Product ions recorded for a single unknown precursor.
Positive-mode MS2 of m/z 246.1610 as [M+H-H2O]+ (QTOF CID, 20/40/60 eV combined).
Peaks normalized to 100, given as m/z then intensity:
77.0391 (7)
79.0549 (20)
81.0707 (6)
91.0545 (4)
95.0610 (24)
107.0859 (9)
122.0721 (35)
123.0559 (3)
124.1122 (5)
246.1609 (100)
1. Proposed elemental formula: C14H21N3O2
2. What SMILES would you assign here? Cc1cc(CC(=O)NC2C3CCC(C3)C2CO)n[nH]1
